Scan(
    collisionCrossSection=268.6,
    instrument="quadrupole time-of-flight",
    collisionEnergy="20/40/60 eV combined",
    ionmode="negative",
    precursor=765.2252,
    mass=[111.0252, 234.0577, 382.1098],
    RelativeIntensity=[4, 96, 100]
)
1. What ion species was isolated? [2M-H]-
2. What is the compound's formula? C21H18FNO5
3. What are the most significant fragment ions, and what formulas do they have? 382.1098 C21H17FNO5-; 234.0577 C12H9FNO3-; 111.0252 C6H4FO-
4. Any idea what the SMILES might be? O=C(NCC(C(=O)O)c1ccccc1)c1ccc(COc2ccc(F)cc2)o1
